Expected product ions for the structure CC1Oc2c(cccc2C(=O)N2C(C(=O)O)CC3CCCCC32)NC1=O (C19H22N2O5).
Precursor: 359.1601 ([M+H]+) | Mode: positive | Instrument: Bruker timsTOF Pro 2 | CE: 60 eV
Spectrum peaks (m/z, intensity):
s, > 30 %: 136.0400	162.0556
m, 5–30 %: 79.0551	91.0549	106.0658	108.0450	119.0495	133.0529	134.0607	144.0455	172.0400	190.0505
CCS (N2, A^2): 182.0
